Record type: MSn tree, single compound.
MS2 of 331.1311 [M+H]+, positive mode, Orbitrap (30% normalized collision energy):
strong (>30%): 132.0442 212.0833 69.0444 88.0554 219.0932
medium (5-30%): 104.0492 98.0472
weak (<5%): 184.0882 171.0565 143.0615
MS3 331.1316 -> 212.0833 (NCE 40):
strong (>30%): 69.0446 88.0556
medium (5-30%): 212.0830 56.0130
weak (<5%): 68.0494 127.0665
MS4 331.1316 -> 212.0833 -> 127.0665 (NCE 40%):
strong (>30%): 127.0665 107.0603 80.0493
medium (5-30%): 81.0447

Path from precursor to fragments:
C15H16FN6O2+ -(C6H5N3)-> C9H11FN3O2+ -(C3H3NO2)-> C6H8FN2+
{"formula": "C15H15FN6O2", "smiles": "Cc1noc(C2CC(F)CN2C(=O)Cn2nnc3ccccc32)n1"}
